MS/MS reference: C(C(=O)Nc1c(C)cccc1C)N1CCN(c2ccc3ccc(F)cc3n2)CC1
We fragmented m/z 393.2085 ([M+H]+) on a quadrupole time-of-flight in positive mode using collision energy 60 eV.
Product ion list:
strong (>30%): 189.083 146.041 215.099
medium (5-30%): 162.072 163.068 187.068 134.097 126.034
weak (<5%): 200.075 175.068 82.066 172.056
Collision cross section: 190.0
